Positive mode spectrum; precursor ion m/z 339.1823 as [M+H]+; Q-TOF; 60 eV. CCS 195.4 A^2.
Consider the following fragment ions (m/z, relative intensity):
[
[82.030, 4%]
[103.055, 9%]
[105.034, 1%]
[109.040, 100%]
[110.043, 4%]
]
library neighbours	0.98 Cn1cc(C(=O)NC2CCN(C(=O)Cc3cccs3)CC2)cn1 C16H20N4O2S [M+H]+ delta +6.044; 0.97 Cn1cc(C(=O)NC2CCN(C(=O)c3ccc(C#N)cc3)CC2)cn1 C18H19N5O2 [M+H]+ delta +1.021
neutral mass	338.1743
formula	C19H22N4O2
name	1-tert-butyl-3-methyl-N-[(5-phenyl-1,3-oxazol-2-yl)methyl]-1H-pyrazole-4-carboxamide
smiles	c1ccccc1-c1cnc(CNC(=O)c2cn(C(C)(C)C)nc2C)o1
